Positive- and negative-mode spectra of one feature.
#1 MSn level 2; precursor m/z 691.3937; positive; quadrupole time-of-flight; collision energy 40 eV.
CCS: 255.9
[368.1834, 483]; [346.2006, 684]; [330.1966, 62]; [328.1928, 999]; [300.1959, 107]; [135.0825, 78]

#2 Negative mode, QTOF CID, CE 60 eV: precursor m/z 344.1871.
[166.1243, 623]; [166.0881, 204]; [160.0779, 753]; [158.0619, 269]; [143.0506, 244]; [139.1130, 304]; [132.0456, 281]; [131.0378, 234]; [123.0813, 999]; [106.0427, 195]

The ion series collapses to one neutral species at 345.1932 from 691.3937 as [2M+H]+; 345.1944 from 344.1871 as [M-H]-.
Q: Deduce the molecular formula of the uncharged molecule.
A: C20H27NO4
Q: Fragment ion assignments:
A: from the [M-H]- precursor, 166.1243 C10H16NO-; 160.0779 C10H10NO-; 158.0619 C10H8NO-; 132.0456 C8H6NO-; 123.0813 C8H11O-
Q: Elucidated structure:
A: COc1ccc2c(c1)N(C(=O)CC1(C(=O)O)CCCCC1)CCCC2
